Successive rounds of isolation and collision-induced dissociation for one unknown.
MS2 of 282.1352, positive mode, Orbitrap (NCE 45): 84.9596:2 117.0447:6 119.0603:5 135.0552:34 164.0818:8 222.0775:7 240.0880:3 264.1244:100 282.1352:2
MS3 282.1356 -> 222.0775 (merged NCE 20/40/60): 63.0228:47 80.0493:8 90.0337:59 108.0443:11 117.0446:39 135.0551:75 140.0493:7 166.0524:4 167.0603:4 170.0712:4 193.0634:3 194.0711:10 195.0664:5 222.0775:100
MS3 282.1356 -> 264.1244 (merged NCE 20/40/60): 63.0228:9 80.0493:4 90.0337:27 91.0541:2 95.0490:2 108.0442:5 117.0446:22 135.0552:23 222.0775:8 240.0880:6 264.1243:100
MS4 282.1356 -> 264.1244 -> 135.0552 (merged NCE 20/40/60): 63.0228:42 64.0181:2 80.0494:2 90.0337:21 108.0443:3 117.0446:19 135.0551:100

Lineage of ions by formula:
C15H16N5O+ -(C3H8O)-> C12H8N5+
C15H16N5O+ -(H2O)-> C15H14N5+
ADDUCT	[M+H]+
FORMULA	C15H15N5O
SMILES	n1c(NC(=O)c2ccc(C#N)c(C)n2)cc2n1CCCC2
